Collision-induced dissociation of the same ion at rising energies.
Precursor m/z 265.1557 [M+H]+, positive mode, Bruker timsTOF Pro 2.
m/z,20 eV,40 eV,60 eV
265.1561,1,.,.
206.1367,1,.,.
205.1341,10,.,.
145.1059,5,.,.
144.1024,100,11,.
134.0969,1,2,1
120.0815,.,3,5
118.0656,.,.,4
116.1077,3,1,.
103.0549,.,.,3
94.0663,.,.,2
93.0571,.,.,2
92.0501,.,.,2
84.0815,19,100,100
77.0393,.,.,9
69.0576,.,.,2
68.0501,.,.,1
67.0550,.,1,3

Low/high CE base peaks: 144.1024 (C7H14NO2+) / 84.0815 (C5H10N+).
1. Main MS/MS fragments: 205.1341 C12H17N2O+, 144.1024 C7H14NO2+, 84.0815 C5H10N+
2. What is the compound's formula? C14H20N2O3
3. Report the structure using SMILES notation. CCC(NC(C)C(=O)Nc1ccccc1)C(=O)OC
